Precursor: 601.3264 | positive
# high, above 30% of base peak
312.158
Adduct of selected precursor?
[2M+Na]+
Formula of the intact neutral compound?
C17H23NO3
Interpreted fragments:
312.158 C17H23NNaO3+
Instrument:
Bruker timsTOF Pro 2
CE:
20/40/60 eV combined
CCS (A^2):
235.7
